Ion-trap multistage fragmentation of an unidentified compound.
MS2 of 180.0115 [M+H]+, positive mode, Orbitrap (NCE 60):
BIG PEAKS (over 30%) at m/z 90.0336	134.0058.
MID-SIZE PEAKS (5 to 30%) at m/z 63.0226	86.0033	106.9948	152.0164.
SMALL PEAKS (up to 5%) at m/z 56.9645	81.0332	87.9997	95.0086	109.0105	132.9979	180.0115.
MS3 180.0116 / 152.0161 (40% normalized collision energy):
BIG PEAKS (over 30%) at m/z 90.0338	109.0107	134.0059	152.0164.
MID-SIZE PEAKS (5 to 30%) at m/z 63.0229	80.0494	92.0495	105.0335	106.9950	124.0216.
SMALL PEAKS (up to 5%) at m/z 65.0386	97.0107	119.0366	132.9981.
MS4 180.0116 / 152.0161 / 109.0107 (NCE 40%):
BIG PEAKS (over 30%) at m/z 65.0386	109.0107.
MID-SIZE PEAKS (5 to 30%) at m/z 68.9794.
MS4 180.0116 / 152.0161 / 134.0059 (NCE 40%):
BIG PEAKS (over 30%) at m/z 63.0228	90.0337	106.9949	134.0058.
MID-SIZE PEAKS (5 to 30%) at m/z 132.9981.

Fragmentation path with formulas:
C8H6NO2S+, minus CO gives C7H6NOS+, minus CHNO gives C6H5S+
C8H6NO2S+, minus CO gives C7H6NOS+, minus H2O gives C7H4NS+
Formula	C8H5NO2S
Smiles	c1ccc2sc(C(=O)O)nc2c1
Name	Benzothiazole-2-carboxylic acid
